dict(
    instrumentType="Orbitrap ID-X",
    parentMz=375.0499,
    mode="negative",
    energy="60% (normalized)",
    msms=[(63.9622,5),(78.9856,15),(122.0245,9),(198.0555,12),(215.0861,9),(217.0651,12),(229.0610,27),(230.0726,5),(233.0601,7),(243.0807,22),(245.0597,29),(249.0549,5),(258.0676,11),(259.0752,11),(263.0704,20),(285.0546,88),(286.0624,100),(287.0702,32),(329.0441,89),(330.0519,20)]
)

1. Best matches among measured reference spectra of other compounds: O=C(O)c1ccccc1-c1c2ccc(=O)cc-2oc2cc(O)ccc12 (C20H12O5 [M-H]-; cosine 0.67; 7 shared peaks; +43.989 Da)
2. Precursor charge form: [M-H]-
3. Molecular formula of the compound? C21H12O7
4. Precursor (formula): C21H11O7-
5. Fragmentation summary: 329.0441 C20H9O5-, 287.0702 C19H11O3-, 286.0624 C19H10O3-, 285.0546 C19H9O3-, 243.0807 C18H11O-
6. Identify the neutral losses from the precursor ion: CH2O2 (formic acid (or H2O + CO)) to 329.0441
7. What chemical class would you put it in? 1-benzopyrans
8. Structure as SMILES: Oc1ccc2c(c1)Oc1cc(O)ccc1C21OC(=O)c2cc(C(=O)O)ccc21
9. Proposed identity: 5-Carboxyfluorescein
